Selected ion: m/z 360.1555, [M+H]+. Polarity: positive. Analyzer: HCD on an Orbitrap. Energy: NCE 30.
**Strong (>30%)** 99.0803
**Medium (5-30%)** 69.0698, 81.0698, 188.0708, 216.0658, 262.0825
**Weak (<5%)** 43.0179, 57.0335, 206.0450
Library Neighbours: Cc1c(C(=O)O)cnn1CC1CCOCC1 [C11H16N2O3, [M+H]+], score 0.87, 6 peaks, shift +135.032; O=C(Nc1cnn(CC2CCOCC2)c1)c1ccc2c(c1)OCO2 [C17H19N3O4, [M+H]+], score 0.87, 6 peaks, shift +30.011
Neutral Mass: 359.1481
Candidate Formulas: C14H17F4N7 (+0.2 ppm), C18H21N3O5 (+0.3 ppm), C16H23F2N3O2S (+0.9 ppm), C13H30ClN3O2S2 (+4.0 ppm), C17H26ClNO5 (-4.8 ppm); 34 CHNOPSFCl formulas within 5 ppm
Formula: C18H21N3O5
Name: (oxan-4-yl)methyl 1-(2,3-dihydro-1,4-benzodioxin-6-yl)-5-methyl-1H-1,2,3-triazole-4-carboxylate
Smiles: Cc1c(C(=O)OCC2CCOCC2)nnn1-c1ccc2c(c1)OCCO2
